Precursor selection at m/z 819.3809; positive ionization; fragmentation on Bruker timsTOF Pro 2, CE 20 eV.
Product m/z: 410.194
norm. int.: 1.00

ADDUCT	[2M+H]+
FORMULA	C20H23N7O3
PRECURSOR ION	C40H47N14O6+
